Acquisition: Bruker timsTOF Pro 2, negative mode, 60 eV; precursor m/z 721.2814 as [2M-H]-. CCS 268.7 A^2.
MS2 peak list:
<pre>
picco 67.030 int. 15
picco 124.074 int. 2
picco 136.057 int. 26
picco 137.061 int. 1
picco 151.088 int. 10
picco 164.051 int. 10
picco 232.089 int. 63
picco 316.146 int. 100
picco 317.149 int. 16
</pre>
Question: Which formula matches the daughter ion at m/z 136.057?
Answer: C8H7FN-
Question: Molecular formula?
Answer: C18H20FN3O4
Question: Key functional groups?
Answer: carboxylic acid; amide; benzene ring; pyrazole; aryl fluoride
Question: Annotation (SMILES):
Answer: n1(C2CCOCC2)ccc(C(=O)NC(C(=O)O)c2ccc(F)c(C)c2)n1
